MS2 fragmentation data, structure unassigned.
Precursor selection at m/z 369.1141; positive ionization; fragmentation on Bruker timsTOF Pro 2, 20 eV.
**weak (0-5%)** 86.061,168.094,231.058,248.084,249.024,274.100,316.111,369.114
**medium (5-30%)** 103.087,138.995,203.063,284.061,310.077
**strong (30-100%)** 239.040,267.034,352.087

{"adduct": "[M+H]+", "precursor_ion": "C18H23Cl2N2O2+", "fragments": "352.087 C18H20Cl2NO2+, 310.077 C16H18Cl2NO+, 284.061 C14H16Cl2NO+, 267.034 C14H13Cl2O+, 239.040 C13H13Cl2+, 231.058 C14H12ClO+, 203.063 C13H12Cl+, 103.087 C4H11N2O+", "formula": "C18H22Cl2N2O2", "rdbe": "8", "smiles": "CC(CC(N)=O)NC(=O)C1C(C=C(Cl)c2ccc(Cl)cc2)C1(C)C", "name": "rac-3-{[(1R,3S)-3-[2-chloro-2-(4-chlorophenyl)ethenyl]-2,2-dimethylcyclopropyl]formamido}butanamide"}
